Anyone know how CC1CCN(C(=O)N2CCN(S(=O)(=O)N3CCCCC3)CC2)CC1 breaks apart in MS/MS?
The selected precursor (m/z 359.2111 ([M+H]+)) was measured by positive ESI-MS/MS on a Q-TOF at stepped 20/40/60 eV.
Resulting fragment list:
(359.212,41) C16H31N4O3S+;
(274.122,14) C11H20N3O3S+;
(126.092,100) C7H12NO+;
(112.076,4) C6H10NO+;
(97.065,3) C6H9O+;
(84.082,7) C5H10N+;
(83.086,17) C6H11+
Collision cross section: 182.1
